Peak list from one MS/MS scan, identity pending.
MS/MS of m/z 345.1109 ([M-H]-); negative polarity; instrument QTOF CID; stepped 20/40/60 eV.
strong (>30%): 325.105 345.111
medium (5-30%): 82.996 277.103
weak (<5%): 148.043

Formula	C15H23FN2O2S2
Rdbe	5
Smiles	CSCCC(O)C(=O)NCC1CC(F)CN1Cc1cccs1
